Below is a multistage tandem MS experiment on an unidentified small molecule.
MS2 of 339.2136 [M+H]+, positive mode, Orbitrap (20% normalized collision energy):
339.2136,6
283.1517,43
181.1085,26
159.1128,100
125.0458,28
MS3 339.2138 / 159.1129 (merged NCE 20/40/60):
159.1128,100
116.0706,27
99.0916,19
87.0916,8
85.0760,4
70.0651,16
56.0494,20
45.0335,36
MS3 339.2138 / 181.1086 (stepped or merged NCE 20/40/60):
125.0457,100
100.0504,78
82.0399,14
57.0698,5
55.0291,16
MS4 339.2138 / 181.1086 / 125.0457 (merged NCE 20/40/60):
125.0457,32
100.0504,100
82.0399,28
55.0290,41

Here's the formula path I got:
C15H27N6O3+, minus C8H12N4O gives C7H15N2O2+
C15H27N6O3+, minus C7H14N2O2 gives C8H13N4O+, minus C4H8 gives C4H5N4O+
FORMULA: C15H26N6O3
SMILES: CC(C)(C)n1ncnc1CNC(=O)N1CCN(C(=O)COC)CC1
